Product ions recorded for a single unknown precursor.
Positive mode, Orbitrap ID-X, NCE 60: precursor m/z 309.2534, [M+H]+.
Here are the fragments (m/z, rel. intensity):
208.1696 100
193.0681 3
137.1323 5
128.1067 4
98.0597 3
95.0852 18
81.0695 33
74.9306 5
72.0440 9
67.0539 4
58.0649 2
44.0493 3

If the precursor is [M+H]+, then M = 309.2534 - 1.0073 = 308.2461 Da.
Considering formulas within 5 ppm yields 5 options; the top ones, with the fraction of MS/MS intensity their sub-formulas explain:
C18H32N2O2 -0.8 ppm, 96%
C13H33ClN6 +1.9 ppm, 3%
C11H32N8S -3.1 ppm, 3%
C11H29FN8O +4.2 ppm, 63%
C15H33FN2O3 -4.5 ppm, 3%
Fragment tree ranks C18H32N2O2 first (-0.8 ppm, RDBE 4).
Product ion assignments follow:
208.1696 C13H22NO+, loss of C5H11NO
137.1323 C10H17+, loss of C8H16N2O2
95.0852 C7H11+, loss of C11H22N2O2
81.0695 C6H9+, loss of C12H24N2O2
72.0440 C3H6NO+, loss of C15H27NO
Fragmentation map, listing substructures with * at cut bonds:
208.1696 *CCNC(=O)C1CCCC2CCCCC21
137.1323 *C1CCCC2CCCCC12
95.0852 *CC1CCCCC1*
81.0695 *C1CCCCC1*
Solution: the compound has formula C18H32N2O2 and SMILES C1CC(O)CCN1CCNC(=O)C1CCCC2CCCCC21.
